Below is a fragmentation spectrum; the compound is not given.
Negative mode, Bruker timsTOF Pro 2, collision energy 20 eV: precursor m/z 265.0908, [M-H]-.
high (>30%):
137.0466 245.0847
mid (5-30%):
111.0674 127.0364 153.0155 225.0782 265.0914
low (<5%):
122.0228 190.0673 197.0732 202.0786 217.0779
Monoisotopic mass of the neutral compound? 266.0979
Assign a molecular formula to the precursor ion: C12H11F2N4O-
Can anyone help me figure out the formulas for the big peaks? 245.0847 C12H10FN4O-; 137.0466 C5H5N4O-; 127.0364 C7H5F2-
State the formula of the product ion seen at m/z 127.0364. C7H5F2-
Loss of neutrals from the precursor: FH (hydrogen fluoride) to 245.0847
Neutral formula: C12H12F2N4O
Unsaturation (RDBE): 8
Which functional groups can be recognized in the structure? amide; benzene ring; aryl fluoride
Exam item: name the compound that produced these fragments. 2-(2,3-difluorophenyl)-N-(3-ethyl-1H-1,2,4-triazol-5-yl)acetamide
SMILES: CCc1n[nH]c(NC(=O)Cc2cccc(F)c2F)n1
